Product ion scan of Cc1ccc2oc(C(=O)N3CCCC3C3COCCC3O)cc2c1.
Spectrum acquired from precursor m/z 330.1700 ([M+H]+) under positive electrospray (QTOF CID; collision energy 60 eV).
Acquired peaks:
77.0387   149 (C6H5+)
79.0543   21 (C6H7+)
91.0544   33 (C7H7+)
103.0545   761 (C8H7+)
159.0448   999 (C10H7O2+)
CCS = 179.5
